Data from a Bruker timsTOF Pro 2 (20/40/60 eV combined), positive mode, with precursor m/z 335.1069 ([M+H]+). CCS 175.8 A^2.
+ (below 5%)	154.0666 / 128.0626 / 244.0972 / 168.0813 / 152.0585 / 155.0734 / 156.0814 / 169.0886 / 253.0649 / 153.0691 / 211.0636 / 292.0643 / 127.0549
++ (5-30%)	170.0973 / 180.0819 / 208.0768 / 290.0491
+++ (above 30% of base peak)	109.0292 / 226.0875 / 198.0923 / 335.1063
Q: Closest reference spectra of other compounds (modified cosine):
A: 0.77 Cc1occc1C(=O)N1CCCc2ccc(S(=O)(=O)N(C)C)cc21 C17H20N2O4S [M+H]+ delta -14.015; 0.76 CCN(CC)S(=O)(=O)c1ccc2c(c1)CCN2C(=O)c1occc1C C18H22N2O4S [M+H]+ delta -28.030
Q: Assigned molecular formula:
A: C16H18N2O4S
Q: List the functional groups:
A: amide; sulfonamide; benzene ring; furan
Q: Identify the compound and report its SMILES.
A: Cc1occc1C(=O)N1CCc2ccc(S(=O)(=O)NCC)cc21
